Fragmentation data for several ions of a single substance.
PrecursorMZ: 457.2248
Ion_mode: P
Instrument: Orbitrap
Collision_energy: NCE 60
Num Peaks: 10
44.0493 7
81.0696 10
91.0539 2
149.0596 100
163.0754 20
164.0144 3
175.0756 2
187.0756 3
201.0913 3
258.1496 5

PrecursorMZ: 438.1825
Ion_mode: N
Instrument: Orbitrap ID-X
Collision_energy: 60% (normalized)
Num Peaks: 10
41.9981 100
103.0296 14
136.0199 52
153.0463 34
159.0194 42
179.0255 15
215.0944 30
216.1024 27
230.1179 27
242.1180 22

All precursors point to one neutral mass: 439.1910 from 457.2248 as [M+NH4]+, 439.1898 from 438.1825 as [M-H]-.
Question: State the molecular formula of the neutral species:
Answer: C24H26FN3O4
Question: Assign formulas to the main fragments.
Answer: from the [M+NH4]+ precursor, 164.0144 C8H3FNO2+, 163.0754 C10H11O2+, 149.0596 C9H9O2+, 81.0696 C6H9+, 44.0493 C2H6N+
Question: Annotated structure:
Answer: N1(C(=O)Nc2ccc(F)c(C(N)=O)c2)CC2(CCCC2)c2cc3c(cc2C1C)OCCO3
